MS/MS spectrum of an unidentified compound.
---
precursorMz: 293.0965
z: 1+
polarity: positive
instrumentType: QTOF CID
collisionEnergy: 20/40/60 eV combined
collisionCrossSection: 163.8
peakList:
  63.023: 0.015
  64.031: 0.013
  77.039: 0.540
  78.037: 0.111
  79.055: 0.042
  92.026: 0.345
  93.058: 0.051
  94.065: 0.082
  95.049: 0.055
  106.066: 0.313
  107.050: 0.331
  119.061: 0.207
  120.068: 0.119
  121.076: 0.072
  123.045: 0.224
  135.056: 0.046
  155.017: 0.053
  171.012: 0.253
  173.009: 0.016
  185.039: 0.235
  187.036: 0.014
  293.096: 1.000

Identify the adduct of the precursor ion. [M+H]+. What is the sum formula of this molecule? C14H16N2O3S. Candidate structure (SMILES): COc1ccc(S(=O)(=O)NCCc2ccccn2)cc1. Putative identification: 4-methoxy-N-[2-(pyridin-2-yl)ethyl]benzene-1-sulfonamide.
